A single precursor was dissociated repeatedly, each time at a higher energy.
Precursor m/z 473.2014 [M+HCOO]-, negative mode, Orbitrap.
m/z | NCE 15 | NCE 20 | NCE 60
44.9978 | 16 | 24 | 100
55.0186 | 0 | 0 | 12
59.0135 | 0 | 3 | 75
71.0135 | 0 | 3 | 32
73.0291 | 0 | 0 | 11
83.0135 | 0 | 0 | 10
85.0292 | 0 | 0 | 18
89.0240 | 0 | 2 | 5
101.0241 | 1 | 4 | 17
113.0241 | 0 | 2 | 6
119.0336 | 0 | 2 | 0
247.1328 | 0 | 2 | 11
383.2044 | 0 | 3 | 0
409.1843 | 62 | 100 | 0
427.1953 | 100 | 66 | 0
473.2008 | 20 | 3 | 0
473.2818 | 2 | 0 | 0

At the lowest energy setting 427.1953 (C21H31O9-) is the base peak; at the highest, 44.9978 (CHO2-) is.
fragments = 427.1953 C21H31O9-; 409.1843 C21H29O8-; 247.1328 C15H19O3-; 101.0241 C4H5O3-; 85.0292 C4H5O2-; 73.0291 C3H5O2-; 71.0135 C3H3O2-; 59.0135 C2H3O2-
formula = C21H32O9
class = Prenol lipids / Terpene lactones
smiles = C=C1C(=O)OC2CC(C)=C(C(C)CCCOC3OC(CO)C(O)C(O)C3O)C(O)C12
